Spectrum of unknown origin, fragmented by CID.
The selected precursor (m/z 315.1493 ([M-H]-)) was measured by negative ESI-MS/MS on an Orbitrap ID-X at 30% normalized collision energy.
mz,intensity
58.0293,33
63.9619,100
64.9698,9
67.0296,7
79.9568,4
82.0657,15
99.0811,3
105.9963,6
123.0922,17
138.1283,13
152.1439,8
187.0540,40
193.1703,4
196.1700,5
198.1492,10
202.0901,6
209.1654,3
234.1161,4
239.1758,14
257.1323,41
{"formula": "C13H24N4O3S", "smiles": "CCC(CC)C1CC(NS(=O)(=O)c2cn(C)nn2)CCO1"}
